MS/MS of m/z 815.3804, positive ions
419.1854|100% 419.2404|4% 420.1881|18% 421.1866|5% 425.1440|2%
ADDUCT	[2M+Na]+
FORMULA	C25H24N4O
INSTRUMENT	Bruker timsTOF Pro 2
COLLISION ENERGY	stepped 20/40/60 eV
CCS	276.9
